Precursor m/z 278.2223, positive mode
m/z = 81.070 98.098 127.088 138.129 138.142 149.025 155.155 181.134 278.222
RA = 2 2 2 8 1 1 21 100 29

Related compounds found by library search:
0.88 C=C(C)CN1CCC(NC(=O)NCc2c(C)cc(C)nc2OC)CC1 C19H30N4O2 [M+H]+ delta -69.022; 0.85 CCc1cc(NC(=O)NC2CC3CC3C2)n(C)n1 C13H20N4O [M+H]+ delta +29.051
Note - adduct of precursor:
[M+H-NH3]+
State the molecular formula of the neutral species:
C16H30N4O
Best-matching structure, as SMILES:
NC1CCCCC1NC(=O)NC1CCN(CC2CC2)CC1
MS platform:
Bruker timsTOF Pro 2
CE:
20 eV
CCS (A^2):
172.0
